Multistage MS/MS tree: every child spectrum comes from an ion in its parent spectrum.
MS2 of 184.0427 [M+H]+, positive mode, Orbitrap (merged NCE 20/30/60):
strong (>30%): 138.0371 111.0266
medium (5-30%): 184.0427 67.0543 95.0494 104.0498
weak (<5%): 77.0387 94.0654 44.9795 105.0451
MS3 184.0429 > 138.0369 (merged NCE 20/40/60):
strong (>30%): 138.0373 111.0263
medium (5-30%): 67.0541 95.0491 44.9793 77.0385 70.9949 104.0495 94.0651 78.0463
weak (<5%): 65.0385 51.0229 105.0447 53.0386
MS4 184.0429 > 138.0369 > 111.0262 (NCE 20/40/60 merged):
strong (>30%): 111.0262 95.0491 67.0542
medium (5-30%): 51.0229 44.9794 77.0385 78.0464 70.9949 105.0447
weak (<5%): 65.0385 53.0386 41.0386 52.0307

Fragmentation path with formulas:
C8H10NO2S+ -(CH2O2)-> C7H8NS+ -(CHN)-> C6H7S+
Give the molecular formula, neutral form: C8H9NO2S
Predicted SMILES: O=C(O)C1CCCc2scnc21
